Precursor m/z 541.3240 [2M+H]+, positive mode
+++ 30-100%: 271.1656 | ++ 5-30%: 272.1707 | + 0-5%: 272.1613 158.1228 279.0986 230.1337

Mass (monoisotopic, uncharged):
270.1580
Chemical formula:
C13H22N2O4
PRECURSOR_FORMULA:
C26H45N4O8+
Can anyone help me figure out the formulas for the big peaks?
271.1656 C13H23N2O4+
Which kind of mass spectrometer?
Bruker timsTOF Pro 2
Energy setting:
20 eV
Collision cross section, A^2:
242.2
